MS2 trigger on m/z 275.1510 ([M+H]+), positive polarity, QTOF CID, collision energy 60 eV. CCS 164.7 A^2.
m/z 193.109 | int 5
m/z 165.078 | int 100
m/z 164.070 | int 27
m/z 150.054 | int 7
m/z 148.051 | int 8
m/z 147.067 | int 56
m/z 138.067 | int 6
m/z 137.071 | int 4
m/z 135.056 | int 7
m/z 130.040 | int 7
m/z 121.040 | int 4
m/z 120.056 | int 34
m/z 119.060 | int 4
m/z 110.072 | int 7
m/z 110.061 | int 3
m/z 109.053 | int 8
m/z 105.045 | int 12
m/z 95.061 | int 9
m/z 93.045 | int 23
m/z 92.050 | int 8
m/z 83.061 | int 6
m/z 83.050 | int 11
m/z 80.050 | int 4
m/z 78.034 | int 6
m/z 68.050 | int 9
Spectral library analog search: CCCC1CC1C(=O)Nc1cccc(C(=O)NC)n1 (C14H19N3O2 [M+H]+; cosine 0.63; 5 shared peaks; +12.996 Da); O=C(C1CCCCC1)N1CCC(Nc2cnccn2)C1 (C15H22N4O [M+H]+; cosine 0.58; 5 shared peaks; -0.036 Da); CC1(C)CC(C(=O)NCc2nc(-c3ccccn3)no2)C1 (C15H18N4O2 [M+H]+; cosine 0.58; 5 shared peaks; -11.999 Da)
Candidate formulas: C11H19FN4O3 (-1.4 ppm), C14H18N4O2 (+2.7 ppm), C12H23N2O3P (-3.3 ppm), C13H22O6 (+7.6 ppm); 13 CHNOPSFCl formulas within 10 ppm
So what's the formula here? C14H18N4O2
What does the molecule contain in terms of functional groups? amide, pyridine, pyrazole
Structural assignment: c1(=O)c2c(NC(=O)C3CC3C)n[nH]c2cc(C)n1CC
Q: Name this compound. (1S,2S)-N-{5-ethyl-6-methyl-4-oxo-1H,4H,5H-pyrazolo[4,3-c]pyridin-3-yl}-2-methylcyclopropane-1-carboxamide
